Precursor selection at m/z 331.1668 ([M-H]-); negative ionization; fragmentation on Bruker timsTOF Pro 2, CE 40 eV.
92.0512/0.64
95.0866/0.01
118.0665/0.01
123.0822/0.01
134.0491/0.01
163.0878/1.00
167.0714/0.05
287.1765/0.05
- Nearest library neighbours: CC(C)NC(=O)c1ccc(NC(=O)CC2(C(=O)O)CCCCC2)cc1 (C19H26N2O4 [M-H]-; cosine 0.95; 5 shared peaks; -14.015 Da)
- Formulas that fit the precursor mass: C9H26FN6O4P (+1.1 ppm), C18H24N2O4 (+1.4 ppm), C14H28F3O3P (+3.8 ppm), C16H29FN2S2 (-4.6 ppm), C13H24F4N2O3 (+5.3 ppm); 34 CHNOPSFCl formulas within 10 ppm
- Which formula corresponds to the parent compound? C18H24N2O4
- Determine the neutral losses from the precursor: CO2 (carbon dioxide) to 287.1765
- Which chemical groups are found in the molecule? carboxylic acid; amide; benzene ring
- Name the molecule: 1-({[4-(ethylcarbamoyl)phenyl]carbamoyl}methyl)cyclohexane-1-carboxylic acid
- Which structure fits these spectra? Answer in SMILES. CCNC(=O)c1ccc(NC(=O)CC2(C(=O)O)CCCCC2)cc1
